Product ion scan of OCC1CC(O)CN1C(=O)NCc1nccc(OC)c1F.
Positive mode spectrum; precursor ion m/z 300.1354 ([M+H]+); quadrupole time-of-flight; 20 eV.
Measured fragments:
183.0571 100 C8H8FN2O2+
118.0868 47 C5H12NO2+
300.1365 8 C13H19FN3O4+
140.0513 5 C7H7FNO+
100.0762 2 C5H10NO+
157.0777 2 C7H10FN2O+
